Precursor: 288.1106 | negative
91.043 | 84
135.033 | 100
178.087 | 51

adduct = [M-H]-
candidate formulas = C13H15N5O3 (+1.3 ppm), C10H16FN5O4 (-2.6 ppm), C8H16ClN9O (+4.3 ppm), C7H17F2N5O5 (-6.6 ppm), C7H20ClN5O5 (+8.9 ppm); 26 CHNOPSFCl formulas within 10 ppm
formula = C13H15N5O3
precursor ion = C13H14N5O3-
fragments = 178.087 C10H12NO2-, 91.043 C6H5N-
smiles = CCCOC(=O)c1ccc(NC(=O)Cn2cnnn2)cc1
name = propyl 4-[2-(1H-1,2,3,4-tetrazol-1-yl)acetamido]benzoate
instrument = Bruker timsTOF Pro 2
collision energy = 40 eV
ccs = 172.5
